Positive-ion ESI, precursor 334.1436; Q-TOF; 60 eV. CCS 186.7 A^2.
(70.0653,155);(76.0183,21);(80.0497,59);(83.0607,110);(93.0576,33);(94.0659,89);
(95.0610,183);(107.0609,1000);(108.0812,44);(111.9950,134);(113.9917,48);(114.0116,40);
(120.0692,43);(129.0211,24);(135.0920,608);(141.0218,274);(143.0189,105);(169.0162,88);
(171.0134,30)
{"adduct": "[M+H]+", "neutral_mass": "333.1356", "formula": "C16H20ClN5O", "fragments": "141.0218 C6H6ClN2+; 135.0920 C8H11N2+; 107.0609 C6H7N2+; 95.0610 C5H7N2+; 70.0653 C4H8N+", "smiles": "Cn1cc(C2CCN(CC(=O)Nc3ccc(Cl)cn3)CC2)cn1"}
